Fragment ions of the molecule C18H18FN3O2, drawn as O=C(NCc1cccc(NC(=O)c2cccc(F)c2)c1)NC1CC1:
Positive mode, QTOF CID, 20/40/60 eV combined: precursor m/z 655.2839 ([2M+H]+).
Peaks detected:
132.0449:0.02 (C8H6NO+)|228.0823:0.25 (C14H11FNO+)|245.1087:0.12 (C14H14FN2O+)|271.0882:0.03 (C15H12FN2O2+)|328.1457:1.00 (C18H19FN3O2+)
CCS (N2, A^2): 248.5
